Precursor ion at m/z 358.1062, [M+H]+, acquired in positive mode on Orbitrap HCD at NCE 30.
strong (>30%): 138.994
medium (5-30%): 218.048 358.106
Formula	C17H16ClN5O2
Precursor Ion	C17H17ClN5O2+
Fragments	218.048 C11H9ClN3+, 138.994 C7H4ClO+
Rdbe	12
Smiles	Cc1cc(NC(=O)c2ccccc2Cl)n(-c2nc(=O)c(C)c(C)[nH]2)n1
